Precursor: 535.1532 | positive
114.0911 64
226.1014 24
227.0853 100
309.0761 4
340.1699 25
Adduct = [M+H]+
Neutral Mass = 534.1454
Formula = C20H30N4O9S2
Groups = amide; imide; sulfonic acid; urea; thioether
Smiles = O=C(CCCCC1SCC2NC(=O)NC21)NCCCCCC(=O)ON1C(=O)CC(S(=O)(=O)O)C1=O
Name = Sulfo-nhs-LC-biotin
Instrument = Orbitrap ID-X
Collision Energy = NCE 30%
